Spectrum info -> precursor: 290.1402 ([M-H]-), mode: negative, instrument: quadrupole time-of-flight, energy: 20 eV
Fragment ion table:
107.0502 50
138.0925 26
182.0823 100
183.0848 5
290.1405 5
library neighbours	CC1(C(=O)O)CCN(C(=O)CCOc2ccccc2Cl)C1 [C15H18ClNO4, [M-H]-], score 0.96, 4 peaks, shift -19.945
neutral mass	291.1471
formula	C16H21NO4
rdbe	7
groups	carboxylic acid; amide; benzene ring; piperidine
smiles	Cc1cccc(OCCC(=O)N2CCCC(C(=O)O)C2)c1
